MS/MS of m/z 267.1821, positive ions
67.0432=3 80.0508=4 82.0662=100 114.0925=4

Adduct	[M+H]+
Formula	C13H22N4O2
Fragments	114.0925 C6H12NO+, 82.0662 C5H8N+, 80.0508 C5H6N+
Name	(2S,4S)-4-methoxy-1-methyl-N-[1-(propan-2-yl)-1H-pyrazol-3-yl]pyrrolidine-2-carboxamide
Smiles	COC1CC(C(=O)Nc2ccn(C(C)C)n2)N(C)C1
Instrument	Bruker timsTOF Pro 2
Collision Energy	60 eV
Ccs	162.8
